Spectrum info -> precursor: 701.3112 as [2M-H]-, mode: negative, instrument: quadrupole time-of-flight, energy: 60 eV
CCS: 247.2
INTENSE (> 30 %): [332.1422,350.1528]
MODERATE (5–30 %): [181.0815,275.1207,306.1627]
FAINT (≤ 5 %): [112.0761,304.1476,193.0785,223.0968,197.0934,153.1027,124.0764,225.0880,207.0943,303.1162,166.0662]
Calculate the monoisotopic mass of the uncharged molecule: 351.1594
Peak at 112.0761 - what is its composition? C6H10NO-
What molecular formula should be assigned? C17H22FN3O4
List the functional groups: carboxylic acid, amide, tertiary amine, benzene ring, piperidine, aryl fluoride
Translate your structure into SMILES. CNC(=O)C1CCC(C(=O)O)N(CC(=O)NCc2ccc(F)cc2)C1
Which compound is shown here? (2S,5S)-1-({[(4-fluorophenyl)methyl]carbamoyl}methyl)-5-(methylcarbamoyl)piperidine-2-carboxylic acid
